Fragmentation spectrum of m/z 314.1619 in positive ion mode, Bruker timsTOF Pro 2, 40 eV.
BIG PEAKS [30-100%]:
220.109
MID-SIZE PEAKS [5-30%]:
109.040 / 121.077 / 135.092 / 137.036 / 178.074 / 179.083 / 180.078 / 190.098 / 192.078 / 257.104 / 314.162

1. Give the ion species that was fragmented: [M+H]+
2. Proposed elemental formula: C16H19N5O2
3. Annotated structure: COc1cc(C(=O)N2CCN(c3ccncc3)C(C)C2)ncn1
